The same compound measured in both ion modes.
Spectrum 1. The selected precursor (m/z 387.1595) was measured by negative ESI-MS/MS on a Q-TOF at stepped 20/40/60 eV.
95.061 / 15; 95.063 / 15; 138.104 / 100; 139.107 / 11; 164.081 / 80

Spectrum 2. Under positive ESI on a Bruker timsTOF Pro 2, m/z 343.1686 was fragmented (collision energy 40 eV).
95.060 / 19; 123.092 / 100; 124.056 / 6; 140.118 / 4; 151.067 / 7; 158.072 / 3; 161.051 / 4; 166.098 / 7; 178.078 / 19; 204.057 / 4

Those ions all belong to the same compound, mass 342.1613 from 387.1595 as [M+HCOO]-, 342.1613 from 343.1686 as [M+H]+.
Neutral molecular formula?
C17H19FN6O
Write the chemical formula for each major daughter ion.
from the [M+HCOO]- precursor, 164.081 C8H10N3O-, 138.104 C7H12N3-, 95.061 C5H7N2-
Suggested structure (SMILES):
Cc1cc(CC(C)NC(=O)Nc2cnn(-c3ccccc3F)c2)n[nH]1
What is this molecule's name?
1-[1-(2-fluorophenyl)-1H-pyrazol-4-yl]-3-[1-(5-methyl-1H-pyrazol-3-yl)propan-2-yl]urea
